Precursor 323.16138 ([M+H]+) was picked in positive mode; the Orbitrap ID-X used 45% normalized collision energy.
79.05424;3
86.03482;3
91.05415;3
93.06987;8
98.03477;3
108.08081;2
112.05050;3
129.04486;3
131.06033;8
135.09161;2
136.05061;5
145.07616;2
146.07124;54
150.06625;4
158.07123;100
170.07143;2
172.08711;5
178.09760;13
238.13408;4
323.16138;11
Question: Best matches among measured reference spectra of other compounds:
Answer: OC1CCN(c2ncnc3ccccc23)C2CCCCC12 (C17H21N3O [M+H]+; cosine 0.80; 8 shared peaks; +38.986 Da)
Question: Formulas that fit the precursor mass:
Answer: C17H18N6O (-0.3 ppm), C9H20ClFN10 (-1.2 ppm), C9H22N8O3S (+1.7 ppm), C15H27ClO5 (-1.9 ppm), C14H27FN2OS2 (-2.4 ppm); 20 CHNOPSFCl formulas within 5 ppm
Question: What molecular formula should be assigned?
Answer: C17H18N6O
Question: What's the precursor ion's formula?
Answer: C17H19N6O+
Question: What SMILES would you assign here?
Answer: O=c1[nH]nc(C2C(C3CC3)CCN2c2ncnc3ccccc23)[nH]1
